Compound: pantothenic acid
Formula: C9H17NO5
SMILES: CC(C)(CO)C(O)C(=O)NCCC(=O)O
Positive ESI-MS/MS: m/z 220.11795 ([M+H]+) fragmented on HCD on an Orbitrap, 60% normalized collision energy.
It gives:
strong (> 30 %): 43.01766, 57.06959, 67.05386, 70.02836. medium (5–30 %): 55.05396, 56.01281, 90.05456, 95.04874.
